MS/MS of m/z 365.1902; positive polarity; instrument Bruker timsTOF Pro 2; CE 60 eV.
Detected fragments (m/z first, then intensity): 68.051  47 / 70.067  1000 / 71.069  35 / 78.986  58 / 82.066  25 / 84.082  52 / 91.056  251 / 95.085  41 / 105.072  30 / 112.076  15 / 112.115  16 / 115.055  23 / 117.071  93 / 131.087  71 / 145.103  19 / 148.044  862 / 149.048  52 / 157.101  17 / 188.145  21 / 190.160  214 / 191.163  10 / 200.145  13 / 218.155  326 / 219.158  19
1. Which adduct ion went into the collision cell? [M+H]+
2. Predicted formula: C19H28N2O3S
3. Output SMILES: CS(=O)(=O)N1CCCC1C(=O)N1CCC(CCc2ccccc2)CC1
